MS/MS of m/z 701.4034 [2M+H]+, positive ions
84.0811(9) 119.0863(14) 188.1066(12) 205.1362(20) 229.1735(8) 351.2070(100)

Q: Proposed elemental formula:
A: C22H26N2O2
Q: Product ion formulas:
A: 229.1735 C15H21N2+, 205.1362 C12H17N2O+, 119.0863 C9H11+, 84.0811 C5H10N+
Q: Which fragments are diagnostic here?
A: 84.0811 = tetrahydropyridinium (piperidine type)
Q: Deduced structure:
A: CC(C)(C(=O)NC1CCN(C(=O)c2ccccc2)CC1)c1ccccc1
Q: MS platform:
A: Bruker timsTOF Pro 2
Q: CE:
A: 40 eV
Q: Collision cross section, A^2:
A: 281.5
